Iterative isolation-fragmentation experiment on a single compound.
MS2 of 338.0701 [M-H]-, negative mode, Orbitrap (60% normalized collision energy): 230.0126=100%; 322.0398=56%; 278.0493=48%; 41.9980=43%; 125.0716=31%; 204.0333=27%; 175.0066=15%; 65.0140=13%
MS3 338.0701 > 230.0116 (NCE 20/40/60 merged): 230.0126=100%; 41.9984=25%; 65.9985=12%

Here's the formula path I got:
C18H13ClN3O2- -(C7H8O)-> C11H5ClN3O-
What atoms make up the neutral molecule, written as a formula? C18H14ClN3O2. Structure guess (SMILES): COc1ccccc1C(=O)Nc1cnc(-c2ccc(Cl)cc2)nc1.
